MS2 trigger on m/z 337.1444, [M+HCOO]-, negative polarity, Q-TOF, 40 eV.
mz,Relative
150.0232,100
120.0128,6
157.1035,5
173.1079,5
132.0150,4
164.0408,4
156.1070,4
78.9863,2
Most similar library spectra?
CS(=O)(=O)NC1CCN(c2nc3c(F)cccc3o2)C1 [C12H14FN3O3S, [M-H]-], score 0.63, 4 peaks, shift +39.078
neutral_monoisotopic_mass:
292.1457
Possible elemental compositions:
C12H24N2O4S (+1.8 ppm), C13H20N6S (-2.8 ppm), C14H25ClO4 (+7.1 ppm); 24 CHNOPSFCl formulas within 10 ppm
Formula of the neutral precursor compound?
C12H24N2O4S
Fragment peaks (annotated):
150.0232 C4H8NO3S-; 120.0128 C3H6NO2S-
Which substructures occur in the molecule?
amide; sulfonamide; morpholine
Output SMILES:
CC(C)CCC(=O)NCCS(=O)(=O)N1CCOCC1
